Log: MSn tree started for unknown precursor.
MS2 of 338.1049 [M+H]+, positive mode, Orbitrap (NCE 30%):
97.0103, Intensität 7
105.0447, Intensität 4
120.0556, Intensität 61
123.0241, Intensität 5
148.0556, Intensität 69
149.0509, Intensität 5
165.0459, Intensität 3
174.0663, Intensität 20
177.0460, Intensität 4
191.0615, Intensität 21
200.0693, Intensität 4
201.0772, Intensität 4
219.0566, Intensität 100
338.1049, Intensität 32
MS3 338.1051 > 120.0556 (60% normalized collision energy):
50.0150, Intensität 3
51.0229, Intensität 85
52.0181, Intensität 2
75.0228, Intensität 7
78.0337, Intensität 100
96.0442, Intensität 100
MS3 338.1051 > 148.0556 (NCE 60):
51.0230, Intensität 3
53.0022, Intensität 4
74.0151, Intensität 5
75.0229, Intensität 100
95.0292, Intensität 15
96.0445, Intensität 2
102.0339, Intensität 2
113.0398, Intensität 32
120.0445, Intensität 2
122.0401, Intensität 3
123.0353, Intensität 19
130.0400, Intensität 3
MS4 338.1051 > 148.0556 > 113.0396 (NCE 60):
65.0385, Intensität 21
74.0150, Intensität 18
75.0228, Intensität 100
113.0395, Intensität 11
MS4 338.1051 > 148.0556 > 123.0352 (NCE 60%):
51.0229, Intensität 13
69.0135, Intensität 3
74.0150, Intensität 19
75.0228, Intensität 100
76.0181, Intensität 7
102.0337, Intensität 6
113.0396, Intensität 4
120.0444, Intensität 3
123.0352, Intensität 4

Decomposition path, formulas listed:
C17H13FN5O2+ -(C11H7FN2O2)-> C6H6N3+
Formula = C17H12FN5O2
Smiles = Fc1ccccc1-c1nnc(CCc2nc(-c3ccccn3)no2)o1
